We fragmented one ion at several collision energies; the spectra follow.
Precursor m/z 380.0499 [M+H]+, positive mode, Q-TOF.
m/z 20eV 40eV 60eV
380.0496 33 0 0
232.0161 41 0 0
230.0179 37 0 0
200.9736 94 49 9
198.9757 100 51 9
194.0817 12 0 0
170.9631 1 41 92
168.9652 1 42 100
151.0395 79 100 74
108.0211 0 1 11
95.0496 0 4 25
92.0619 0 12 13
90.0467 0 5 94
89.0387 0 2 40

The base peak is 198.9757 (C8H8BrO+) when the collision energy is low and 168.9652 (C7H6Br+) when it is high.
For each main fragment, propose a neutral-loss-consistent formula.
230.0179 C9H13BrNO+, 198.9757 C8H8BrO+, 194.0817 C10H12NO3+, 168.9652 C7H6Br+, 151.0395 C8H7O3+, 108.0211 C6H4O2+, 95.0496 C6H7O+, 92.0619 C7H8+
Formula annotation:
C17H18BrNO4
Connectivity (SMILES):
COc1ccc(C(=O)N(C)Cc2cc(Br)ccc2OC)c(O)c1
